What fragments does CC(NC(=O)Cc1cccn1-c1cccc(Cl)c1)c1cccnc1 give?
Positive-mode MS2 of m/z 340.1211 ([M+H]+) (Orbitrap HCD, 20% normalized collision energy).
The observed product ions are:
- >30%: 106.065,340.121
- 5-30%: 190.041
- <5%: 123.091,149.070,235.063
